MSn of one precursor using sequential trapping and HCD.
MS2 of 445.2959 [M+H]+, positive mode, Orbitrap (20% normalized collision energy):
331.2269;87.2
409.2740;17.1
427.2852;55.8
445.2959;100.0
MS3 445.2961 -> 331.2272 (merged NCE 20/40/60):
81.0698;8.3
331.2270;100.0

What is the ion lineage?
C27H41O5+ -(C6H10O2)-> C21H31O3+
formula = C27H40O5
np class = Terpenoids / Steroids / Spirostane steroids
name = 9(11)-Dehydromanogenin
smiles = C1=C2C(CCC3CC(O)C(O)CC23C)C2CC3OC4(CCC(C)CO4)C(C)C3C2(C)C1=O
reported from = Agave vivipara, Agave cantala
